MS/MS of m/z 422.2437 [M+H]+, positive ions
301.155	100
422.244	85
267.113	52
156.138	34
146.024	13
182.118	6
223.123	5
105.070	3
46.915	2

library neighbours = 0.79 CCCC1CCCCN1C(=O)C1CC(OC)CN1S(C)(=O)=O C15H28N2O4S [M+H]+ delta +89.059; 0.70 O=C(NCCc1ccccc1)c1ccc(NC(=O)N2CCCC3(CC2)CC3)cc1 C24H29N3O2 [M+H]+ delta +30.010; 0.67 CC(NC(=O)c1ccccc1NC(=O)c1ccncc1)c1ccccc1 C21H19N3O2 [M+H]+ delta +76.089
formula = C25H31N3O3
fragments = 301.155 C17H21N2O3+, 267.113 C16H15N2O2+, 223.123 C15H15N2+, 182.118 C10H16NO2+, 156.138 C9H18NO+, 146.024 C8H4NO2+, 105.070 C8H9+
smiles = O=C(NCCc1ccccc1)c1ccc(NC(=O)N2CCC(C3CCOCC3)C2)cc1
instrument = Orbitrap ID-X
collision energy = NCE 20
